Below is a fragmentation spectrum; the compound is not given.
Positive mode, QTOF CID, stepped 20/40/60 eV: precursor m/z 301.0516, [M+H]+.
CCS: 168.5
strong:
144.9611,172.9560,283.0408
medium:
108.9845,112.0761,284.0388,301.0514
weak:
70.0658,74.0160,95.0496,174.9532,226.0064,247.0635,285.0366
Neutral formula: C13H14Cl2N2O2
Assigned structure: O=C1CCCC(CNC(=O)c2cccc(Cl)c2Cl)N1
